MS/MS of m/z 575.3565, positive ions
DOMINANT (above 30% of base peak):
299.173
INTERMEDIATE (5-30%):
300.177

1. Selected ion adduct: [2M+Na]+
2. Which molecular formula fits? C16H24N2O2
3. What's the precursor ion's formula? C32H48N4NaO4+
4. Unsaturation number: 6
5. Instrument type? Bruker timsTOF Pro 2
6. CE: 40 eV
7. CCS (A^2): 255.6
